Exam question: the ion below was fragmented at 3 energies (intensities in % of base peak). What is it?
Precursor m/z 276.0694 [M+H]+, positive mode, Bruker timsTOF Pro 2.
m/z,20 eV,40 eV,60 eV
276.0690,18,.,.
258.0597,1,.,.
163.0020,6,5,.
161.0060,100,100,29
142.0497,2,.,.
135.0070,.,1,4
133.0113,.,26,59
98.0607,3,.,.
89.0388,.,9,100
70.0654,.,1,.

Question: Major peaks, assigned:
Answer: 161.0060 C9H5OS+; 133.0113 C8H5S+
Question: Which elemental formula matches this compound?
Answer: C14H13NO3S
Question: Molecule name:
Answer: 1-(1-benzothiophene-2-carbonyl)pyrrolidine-3-carboxylic acid
Question: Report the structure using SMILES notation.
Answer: c12ccccc1cc(C(=O)N1CCC(C(=O)O)C1)s2
